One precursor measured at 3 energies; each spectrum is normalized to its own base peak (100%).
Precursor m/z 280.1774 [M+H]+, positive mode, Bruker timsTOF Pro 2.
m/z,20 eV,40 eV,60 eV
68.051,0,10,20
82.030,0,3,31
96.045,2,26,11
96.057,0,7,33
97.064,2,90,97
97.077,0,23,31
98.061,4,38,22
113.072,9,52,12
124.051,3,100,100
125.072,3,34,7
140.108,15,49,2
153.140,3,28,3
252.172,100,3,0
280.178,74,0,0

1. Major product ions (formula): 153.140 C9H17N2+; 140.108 C8H14NO+; 125.072 C6H9N2O+; 124.051 C5H6N3O+; 113.072 C5H9N2O+; 98.061 C5H8NO+; 97.077 C5H9N2+; 97.064 C6H9O+
2. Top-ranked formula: C13H21N5O2
3. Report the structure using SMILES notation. CC(C)CC1C(=O)NCCN1C(=O)Cc1cnnn1C
